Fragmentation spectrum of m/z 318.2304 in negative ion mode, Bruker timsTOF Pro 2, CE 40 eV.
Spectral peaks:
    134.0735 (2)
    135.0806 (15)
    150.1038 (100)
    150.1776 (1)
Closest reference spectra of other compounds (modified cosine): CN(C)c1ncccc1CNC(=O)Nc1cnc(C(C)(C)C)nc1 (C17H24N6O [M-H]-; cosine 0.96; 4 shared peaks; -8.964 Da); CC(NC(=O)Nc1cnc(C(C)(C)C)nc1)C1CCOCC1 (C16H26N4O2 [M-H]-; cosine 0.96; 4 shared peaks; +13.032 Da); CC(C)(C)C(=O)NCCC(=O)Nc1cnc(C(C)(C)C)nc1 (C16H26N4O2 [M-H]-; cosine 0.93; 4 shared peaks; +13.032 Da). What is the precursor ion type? [M-H]-. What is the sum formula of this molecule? C17H29N5O. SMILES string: c1(NC(=O)NCCN2CCC(C)CC2)cnc(C(C)(C)C)nc1.
